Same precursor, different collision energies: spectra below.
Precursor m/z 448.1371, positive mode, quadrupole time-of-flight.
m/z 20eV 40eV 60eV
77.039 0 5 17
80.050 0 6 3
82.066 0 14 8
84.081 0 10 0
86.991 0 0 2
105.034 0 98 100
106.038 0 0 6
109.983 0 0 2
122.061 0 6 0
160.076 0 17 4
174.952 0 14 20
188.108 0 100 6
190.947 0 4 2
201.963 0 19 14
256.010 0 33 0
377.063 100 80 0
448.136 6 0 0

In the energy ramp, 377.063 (C17H17N2O4S2+) starts as the base peak and 105.034 (C7H5O+) ends as it.
What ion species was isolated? [M+H]+
Which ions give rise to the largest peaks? 377.063 C17H17N2O4S2+, 256.010 C10H10NO3S2+, 201.963 C6H4NO3S2+, 188.108 C12H14NO+, 174.952 C5H3O3S2+, 160.076 C10H10NO+, 105.034 C7H5O+, 82.066 C5H8N+
Which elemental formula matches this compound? C21H25N3O4S2
So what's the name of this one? N-{1-[3-(pyrrolidine-1-sulfonyl)thiophene-2-carbonyl]piperidin-4-yl}benzamide
Top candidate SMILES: N1(S(=O)(=O)c2ccsc2C(=O)N2CCC(NC(=O)c3ccccc3)CC2)CCCC1
